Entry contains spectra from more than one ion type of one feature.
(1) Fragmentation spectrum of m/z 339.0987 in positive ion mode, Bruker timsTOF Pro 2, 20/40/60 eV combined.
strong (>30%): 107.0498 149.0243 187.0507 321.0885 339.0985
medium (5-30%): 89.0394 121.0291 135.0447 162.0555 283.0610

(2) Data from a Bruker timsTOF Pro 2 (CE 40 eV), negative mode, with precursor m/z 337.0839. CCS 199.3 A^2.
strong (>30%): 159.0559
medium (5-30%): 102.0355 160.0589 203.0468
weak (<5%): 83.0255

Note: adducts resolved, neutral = 338.0914 from 339.0987 as [M+H]+; 338.0912 from 337.0839 as [M-H]-.
formula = C18H14N2O5
fragments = from the [M+H]+ precursor, 321.0885 C18H13N2O4+, 187.0507 C10H7N2O2+, 149.0243 C8H5O3+, 135.0447 C8H7O2+, 107.0498 C7H7O+
smiles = Cc1nnc(-c2ccc(C(=O)OCc3ccc(C(=O)O)cc3)cc2)o1
